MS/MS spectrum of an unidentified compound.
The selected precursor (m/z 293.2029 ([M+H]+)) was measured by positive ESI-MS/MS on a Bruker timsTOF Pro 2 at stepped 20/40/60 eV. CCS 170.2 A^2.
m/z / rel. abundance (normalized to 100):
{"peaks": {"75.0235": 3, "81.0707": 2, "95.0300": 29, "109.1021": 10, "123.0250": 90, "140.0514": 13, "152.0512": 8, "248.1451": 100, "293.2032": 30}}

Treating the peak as [M+H]+ leaves a neutral of 293.2029 - 1.0073 = 292.1956 Da.
10 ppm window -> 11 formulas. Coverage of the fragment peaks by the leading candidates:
C17H25FN2O +1.8 ppm, 100%
C14H26F2N2O2 -2.1 ppm, 79%
C9H24N8O3 -5.2 ppm, 47%
C20H24N2 +5.7 ppm, 89%
C17H28N2S -5.8 ppm, 80%
Under C17H25FN2O, m/z 95.0300 reads as C6H4F+; under C20H24N2 it has no valid formula.
Formula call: C17H25FN2O | +1.8 ppm | RDBE 6
Main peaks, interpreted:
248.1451 C15H19FNO+, loss of dimethylamine or ethylamine (C2H7N)
140.0514 C7H7FNO+, loss of C10H19N
123.0250 C7H4FO+, loss of C10H22N2
109.1021 C8H13+, loss of C9H13FN2O
95.0300 C6H4F+, loss of C11H22N2O
Verdict: N-{[1-(dimethylamino)cycloheptyl]methyl}-4-fluorobenzamide, formula C17H25FN2O, SMILES CN(C)C1(CNC(=O)c2ccc(F)cc2)CCCCCC1.
